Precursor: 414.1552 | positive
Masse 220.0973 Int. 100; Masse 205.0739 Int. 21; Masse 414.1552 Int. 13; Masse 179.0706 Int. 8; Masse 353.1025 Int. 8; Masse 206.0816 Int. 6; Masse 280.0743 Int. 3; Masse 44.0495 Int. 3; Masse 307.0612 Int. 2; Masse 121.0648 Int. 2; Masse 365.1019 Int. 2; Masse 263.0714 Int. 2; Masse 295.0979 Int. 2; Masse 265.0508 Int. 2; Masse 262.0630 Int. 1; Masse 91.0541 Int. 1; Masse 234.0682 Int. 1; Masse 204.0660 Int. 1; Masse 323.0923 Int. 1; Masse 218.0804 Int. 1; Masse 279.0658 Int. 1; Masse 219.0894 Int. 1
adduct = [M+H]+
candidate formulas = C22H23NO7 (+1.1 ppm), C20H25F2NO4S (+1.7 ppm), C14H28Cl2F3N3O3 (+4.7 ppm); 73 CHNOPSFCl formulas within 5 ppm
formula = C22H23NO7
smiles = COc1ccc2c(c1OC)C(=O)OC2C1c2c(cc3c(c2OC)OCO3)CCN1C
name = noscapine
instrument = Orbitrap ID-X
collision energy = merged NCE 20/30/60
